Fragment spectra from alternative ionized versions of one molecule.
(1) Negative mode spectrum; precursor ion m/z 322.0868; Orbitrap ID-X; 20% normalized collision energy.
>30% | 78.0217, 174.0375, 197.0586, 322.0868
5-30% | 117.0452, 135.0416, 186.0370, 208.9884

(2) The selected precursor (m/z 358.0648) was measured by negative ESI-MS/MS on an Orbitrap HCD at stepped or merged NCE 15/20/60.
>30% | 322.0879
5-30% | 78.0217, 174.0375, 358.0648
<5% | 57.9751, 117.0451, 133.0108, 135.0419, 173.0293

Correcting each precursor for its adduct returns 323.0941 from 322.0868 as [M-H]-; 323.0954 from 358.0648 as [M+Cl]-.
{"formula": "C15H13N7S", "fragments": "from the [M-H]- precursor, 186.0370 C11H8NS-, 174.0375 C10H8NS-, 135.0416 C4H3N6-", "smiles": "c1ccc(-c2csc(CCNc3ccc4nnnn4n3)n2)cc1"}
